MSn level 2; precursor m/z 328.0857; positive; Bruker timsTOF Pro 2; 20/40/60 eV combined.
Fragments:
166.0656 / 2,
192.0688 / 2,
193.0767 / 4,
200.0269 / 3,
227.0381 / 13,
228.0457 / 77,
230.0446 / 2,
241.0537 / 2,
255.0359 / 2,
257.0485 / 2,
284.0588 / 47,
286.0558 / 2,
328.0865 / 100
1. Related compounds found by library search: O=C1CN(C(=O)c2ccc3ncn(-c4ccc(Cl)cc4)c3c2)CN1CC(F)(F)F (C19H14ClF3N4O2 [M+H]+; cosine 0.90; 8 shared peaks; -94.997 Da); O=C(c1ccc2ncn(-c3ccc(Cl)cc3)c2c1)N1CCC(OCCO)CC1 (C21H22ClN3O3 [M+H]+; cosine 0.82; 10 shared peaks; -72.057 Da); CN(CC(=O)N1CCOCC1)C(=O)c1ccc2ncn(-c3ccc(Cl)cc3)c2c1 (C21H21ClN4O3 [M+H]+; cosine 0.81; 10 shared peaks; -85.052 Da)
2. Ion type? [M+H]+
3. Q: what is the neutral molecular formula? C17H14ClN3O2
4. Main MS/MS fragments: 284.0588 C15H11ClN3O+; 227.0381 C13H8ClN2+; 193.0767 C13H9N2+
5. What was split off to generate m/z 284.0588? C2H4O
6. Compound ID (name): 1-[1-(4-chlorophenyl)-1H-1,3-benzodiazole-6-carbonyl]azetidin-3-ol
7. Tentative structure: O=C(c1ccc2ncn(-c3ccc(Cl)cc3)c2c1)N1CC(O)C1
